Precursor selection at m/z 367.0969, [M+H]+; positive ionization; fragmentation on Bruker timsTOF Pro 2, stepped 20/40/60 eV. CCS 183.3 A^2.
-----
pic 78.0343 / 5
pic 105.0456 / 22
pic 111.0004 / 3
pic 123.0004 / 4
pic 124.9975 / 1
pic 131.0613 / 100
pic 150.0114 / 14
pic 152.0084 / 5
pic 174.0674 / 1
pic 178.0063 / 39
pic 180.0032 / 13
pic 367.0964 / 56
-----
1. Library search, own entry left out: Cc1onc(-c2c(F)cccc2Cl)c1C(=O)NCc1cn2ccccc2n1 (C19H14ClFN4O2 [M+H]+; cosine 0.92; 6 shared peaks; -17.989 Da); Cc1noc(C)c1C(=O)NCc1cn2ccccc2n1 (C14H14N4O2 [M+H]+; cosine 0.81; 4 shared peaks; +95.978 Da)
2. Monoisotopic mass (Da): 366.0884
3. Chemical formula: C19H15ClN4O2
4. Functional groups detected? amide; benzene ring; pyridine; imidazole; aryl chloride
5. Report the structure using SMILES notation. Cc1onc(-c2ccccc2Cl)c1C(=O)NCc1cn2ccccc2n1
